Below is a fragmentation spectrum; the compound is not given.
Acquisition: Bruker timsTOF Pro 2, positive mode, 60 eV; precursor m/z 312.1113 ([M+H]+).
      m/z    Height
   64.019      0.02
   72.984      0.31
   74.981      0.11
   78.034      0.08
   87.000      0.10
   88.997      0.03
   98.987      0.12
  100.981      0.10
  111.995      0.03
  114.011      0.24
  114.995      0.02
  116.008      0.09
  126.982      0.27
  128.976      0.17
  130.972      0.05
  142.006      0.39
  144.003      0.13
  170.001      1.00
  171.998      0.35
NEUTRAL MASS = 311.1037
PRECURSOR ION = C14H19ClN3O3+
FRAGMENTS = 170.001 C7H5ClNO2+; 142.006 C6H5ClNO+; 126.982 C5H2ClNO+
FORMULA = C14H18ClN3O3
RDBE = 7
GROUPS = amide, lactam, methoxy, pyridine, aryl chloride
SMILES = CCC1C(=O)NCCCN1C(=O)c1cnc(OC)c(Cl)c1
